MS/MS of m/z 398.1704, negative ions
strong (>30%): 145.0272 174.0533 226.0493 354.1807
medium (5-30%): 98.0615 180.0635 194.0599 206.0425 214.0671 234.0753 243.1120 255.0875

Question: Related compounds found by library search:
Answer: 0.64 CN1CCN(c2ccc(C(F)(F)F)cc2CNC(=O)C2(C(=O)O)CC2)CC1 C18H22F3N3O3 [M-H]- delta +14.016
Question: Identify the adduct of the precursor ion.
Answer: [M-H]-
Question: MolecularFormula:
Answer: C19H24F3N3O3
Question: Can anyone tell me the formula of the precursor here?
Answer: C19H23F3N3O3-
Question: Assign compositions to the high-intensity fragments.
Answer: 354.1807 C18H23F3N3O-; 255.0875 C13H12F3NO-; 243.1120 C12H14F3N2-; 226.0493 C11H7F3NO-; 180.0635 C10H8F2N-; 174.0533 C8H7F3N-; 145.0272 C7H4F3-; 98.0615 C5H8NO-
Question: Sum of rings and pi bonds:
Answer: 8
Question: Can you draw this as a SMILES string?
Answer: CN1CCN(c2ccc(C(F)(F)F)cc2CNC(=O)C2(C(=O)O)CCC2)CC1
Question: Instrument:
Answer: Bruker timsTOF Pro 2
Question: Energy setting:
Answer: 40 eV
Question: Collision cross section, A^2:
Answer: 193.2
